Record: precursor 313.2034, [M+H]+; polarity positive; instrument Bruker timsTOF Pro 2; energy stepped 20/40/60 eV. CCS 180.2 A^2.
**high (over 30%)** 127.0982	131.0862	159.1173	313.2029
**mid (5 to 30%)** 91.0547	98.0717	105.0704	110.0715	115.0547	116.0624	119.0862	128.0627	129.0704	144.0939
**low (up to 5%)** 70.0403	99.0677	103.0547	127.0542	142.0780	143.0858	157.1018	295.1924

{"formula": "C18H24N4O", "smiles": "CCn1cnnc1CNC(=O)C1(c2cc(C)cc(C)c2)CCC1"}
